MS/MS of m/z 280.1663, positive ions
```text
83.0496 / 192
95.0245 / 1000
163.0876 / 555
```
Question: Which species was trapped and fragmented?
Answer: [M+H]+
Question: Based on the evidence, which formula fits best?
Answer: C14H21N3O3
Question: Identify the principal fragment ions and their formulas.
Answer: 163.0876 C9H11N2O+, 95.0245 C4H3N2O+, 83.0496 C5H7O+
Question: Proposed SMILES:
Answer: O=C(NCC1(O)CCOC1)c1ccn(C2CCCC2)n1
Question: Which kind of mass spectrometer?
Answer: Bruker timsTOF Pro 2
Question: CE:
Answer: 40 eV
Question: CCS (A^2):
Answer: 169.8
